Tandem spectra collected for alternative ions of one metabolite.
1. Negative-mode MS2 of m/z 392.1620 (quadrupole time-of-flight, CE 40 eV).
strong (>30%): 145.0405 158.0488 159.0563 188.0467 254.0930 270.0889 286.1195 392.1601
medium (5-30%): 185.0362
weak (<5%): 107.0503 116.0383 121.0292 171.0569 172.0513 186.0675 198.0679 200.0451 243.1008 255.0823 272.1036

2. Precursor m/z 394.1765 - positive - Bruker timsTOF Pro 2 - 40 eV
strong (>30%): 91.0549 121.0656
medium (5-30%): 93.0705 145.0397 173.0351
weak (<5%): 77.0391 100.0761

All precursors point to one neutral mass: 393.1693 from 392.1620 as [M-H]-; 393.1692 from 394.1765 as [M+H]+.
FORMULA: C22H23N3O4
FRAGMENTS: from the [M-H]- precursor, 286.1195 C15H16N3O3-, 270.0889 C14H12N3O3-, 254.0930 C14H12N3O2-, 188.0467 C9H6N3O2-, 145.0405 C8H5N2O-
SMILES: COc1ccccc1COC1CCN(C(=O)c2n[nH]c3ccccc3c2=O)CC1
